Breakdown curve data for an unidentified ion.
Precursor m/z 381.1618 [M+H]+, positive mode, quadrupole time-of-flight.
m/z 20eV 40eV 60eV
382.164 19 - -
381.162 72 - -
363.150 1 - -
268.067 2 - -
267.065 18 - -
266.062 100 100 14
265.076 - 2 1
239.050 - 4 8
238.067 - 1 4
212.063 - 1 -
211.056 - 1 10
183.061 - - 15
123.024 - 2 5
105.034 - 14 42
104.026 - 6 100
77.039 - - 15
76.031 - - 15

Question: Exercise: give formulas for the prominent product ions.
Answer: 266.062 C16H9FNO2+, 105.034 C7H5O+, 77.039 C6H5+, 76.031 C6H4+
Question: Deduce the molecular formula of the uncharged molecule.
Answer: C22H21FN2O3
Question: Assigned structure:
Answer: O=C(NCC1CCCOC1)c1ccccc1-c1ncc(-c2ccc(F)cc2)o1
Question: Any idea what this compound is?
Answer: 2-[5-(4-fluorophenyl)-1,3-oxazol-2-yl]-N-[(oxan-3-yl)methyl]benzamide
